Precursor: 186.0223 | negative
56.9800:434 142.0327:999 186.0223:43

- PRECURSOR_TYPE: [M-H]-
- Determine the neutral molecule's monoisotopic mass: 187.0303
- Deduce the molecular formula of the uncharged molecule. C7H9NO3S
- Which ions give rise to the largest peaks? 142.0327 C6H8NOS-
- Write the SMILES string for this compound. COC(C)c1ncc(C(=O)O)s1
- Compound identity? 2-(1-methoxyethyl)-1,3-thiazole-5-carboxylic acid
- MS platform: Orbitrap ID-X
- Which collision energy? 15% (normalized)
